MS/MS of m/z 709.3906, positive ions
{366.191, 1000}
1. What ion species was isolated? [2M+Na]+
2. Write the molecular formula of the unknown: C18H25N5O2
3. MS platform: Bruker timsTOF Pro 2
4. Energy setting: 20/40/60 eV combined
5. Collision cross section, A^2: 279.2
